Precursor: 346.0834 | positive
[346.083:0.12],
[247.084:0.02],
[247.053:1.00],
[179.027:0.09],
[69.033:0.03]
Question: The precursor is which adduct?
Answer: [M+H]+
Question: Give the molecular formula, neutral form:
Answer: C14H14F3N3O2S
Question: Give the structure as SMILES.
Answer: c1nc(Nc2cccc(C(F)(F)F)c2)ccc1S(=O)(=O)N(C)C
Question: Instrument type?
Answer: Orbitrap ID-X
Question: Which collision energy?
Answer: NCE 15
